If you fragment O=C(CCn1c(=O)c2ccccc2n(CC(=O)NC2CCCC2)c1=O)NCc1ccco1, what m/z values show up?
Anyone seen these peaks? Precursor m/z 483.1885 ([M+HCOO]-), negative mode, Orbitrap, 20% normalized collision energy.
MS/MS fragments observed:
Product m/z|relative abundance [%]|Ion
437.184|100|C23H25N4O5-
44.998|47|
286.120|31|C15H16N3O3-
326.115|25|C17H16N3O4-
175.051|3|C9H7N2O2-
312.099|3|C16H14N3O4-
193.062|3|
243.114|2|
